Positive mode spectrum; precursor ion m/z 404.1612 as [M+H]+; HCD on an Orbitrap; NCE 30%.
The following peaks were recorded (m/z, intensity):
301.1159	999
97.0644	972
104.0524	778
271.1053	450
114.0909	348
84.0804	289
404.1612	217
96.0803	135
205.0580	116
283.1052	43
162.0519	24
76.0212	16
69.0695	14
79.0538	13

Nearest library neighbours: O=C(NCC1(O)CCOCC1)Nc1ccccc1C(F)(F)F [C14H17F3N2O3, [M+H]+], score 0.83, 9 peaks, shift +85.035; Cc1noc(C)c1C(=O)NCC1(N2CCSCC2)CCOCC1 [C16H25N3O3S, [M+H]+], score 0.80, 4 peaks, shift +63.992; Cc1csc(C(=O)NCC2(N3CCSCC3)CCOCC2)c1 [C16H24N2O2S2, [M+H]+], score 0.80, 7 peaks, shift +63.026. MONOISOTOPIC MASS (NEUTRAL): 403.1541. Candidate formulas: C10H20F3N9O5 (-0.1 ppm), C18H24F3N3O2S (-0.5 ppm), C26H20F3N (-2.1 ppm), C15H31ClFN3O2S2 (+2.2 ppm), C15H32Cl2N3O3P (-4.7 ppm); 61 CHNOPSFCl formulas within 5 ppm. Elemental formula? C18H24F3N3O2S. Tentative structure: FC(F)(F)c1cccc(NC(=O)NCC2(N3CCSCC3)CCOCC2)c1.
